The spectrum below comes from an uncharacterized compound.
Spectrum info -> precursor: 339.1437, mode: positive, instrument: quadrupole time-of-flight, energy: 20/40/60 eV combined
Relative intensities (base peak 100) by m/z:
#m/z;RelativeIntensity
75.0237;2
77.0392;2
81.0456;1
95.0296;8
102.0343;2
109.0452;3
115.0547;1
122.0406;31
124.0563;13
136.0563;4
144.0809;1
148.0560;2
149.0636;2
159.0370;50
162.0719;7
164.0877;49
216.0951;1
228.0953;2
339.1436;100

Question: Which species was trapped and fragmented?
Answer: [M+H]+
Question: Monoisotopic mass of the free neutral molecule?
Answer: 338.1354
Question: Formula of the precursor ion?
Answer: C16H18F3N4O+
Question: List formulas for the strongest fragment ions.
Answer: 162.0719 C10H9FN+; 159.0370 C6H5F2N2O+; 122.0406 C7H5FN+; 95.0296 C6H4F+
Question: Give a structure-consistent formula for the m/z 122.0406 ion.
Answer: C7H5FN+
Question: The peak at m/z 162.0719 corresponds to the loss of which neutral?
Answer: C6H9F2N3O
Question: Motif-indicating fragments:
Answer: 109.0452 = fluorobenzyl
Question: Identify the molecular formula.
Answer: C16H17F3N4O
Question: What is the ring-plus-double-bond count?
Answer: 9
Question: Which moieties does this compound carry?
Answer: amide; aniline nitrogen; benzene ring; pyrrolidine; pyrazole; aryl fluoride
Question: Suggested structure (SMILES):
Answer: Cn1nc(C(=O)NC2CCN(c3ccccc3F)C2)cc1C(F)F
